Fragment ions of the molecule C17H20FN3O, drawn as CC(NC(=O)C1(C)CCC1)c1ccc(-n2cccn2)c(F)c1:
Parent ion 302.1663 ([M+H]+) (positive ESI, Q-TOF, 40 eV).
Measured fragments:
strong (>30%): 189.0828
medium (5-30%): 162.0722 142.0657 169.0767 174.0597 115.0549 148.0563
weak (<5%): 135.0609 168.0691 161.0633
CCS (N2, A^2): 180.1
